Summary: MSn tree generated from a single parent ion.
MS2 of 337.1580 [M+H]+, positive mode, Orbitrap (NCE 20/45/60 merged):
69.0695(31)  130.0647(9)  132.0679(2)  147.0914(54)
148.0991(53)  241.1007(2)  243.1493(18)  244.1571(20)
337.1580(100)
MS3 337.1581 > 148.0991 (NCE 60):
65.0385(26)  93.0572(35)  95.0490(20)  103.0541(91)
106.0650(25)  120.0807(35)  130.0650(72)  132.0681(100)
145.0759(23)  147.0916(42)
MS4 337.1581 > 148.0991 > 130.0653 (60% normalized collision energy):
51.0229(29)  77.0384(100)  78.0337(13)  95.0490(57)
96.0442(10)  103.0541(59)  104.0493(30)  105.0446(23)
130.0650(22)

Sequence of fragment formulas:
C17H25N2O3S+ -(C8H13O3S)-> C9H12N2+ -(H4N)-> C9H8N+
Formula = C17H24N2O3S
Smiles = CCS(=O)(=O)N1CCCc2ccc(NC(=O)C3CCCC3)cc21
Name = N-[1-(ethanesulfonyl)-1,2,3,4-tetrahydroquinolin-7-yl]cyclopentanecarboxamide
